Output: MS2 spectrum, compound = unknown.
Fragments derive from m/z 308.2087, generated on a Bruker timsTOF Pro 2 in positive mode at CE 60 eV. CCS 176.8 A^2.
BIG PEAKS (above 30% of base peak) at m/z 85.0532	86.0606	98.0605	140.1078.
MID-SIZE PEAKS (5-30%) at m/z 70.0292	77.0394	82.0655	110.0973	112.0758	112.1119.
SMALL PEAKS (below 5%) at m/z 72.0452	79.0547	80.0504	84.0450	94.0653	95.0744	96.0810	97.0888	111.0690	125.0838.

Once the [M+H]+ adduct is accounted for, M = 308.2087 - 1.0073 = 307.2014 Da.
The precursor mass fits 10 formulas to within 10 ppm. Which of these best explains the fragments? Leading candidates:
C12H26FN5O3 -1.8 ppm, 98%
C15H25N5O2 +1.9 ppm, 100%
C13H30N3O3P -3.4 ppm, 94%
Looks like C15H25N5O2 is the answer: fragments fit, +1.9 ppm, RDBE 6.
Peak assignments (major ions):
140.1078 C8H14NO+, loss of C7H12N4O
112.1119 C7H14N+, loss of C8H12N4O2
112.0758 C6H10NO+, loss of C9H16N4O
110.0973 C7H12N+, loss of C8H14N4O2
98.0605 C5H8NO+, loss of C10H18N4O
86.0606 C4H8NO+, loss of C11H18N4O
82.0655 C5H8N+, loss of C10H18N4O2
77.0394 C6H5+, loss of C9H21N5O2
70.0292 C3H4NO+, loss of C12H22N4O
Parts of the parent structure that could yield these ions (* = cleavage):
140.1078 *CN1CCOCC1C1CC1
98.0605 *CN1CCOCC1*
86.0606 *C1COCCN1*
Pretty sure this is C1CC1C1COCCN1Cc1nnnn1CC1CCOCC1 - formula checks out as C15H25N5O2.
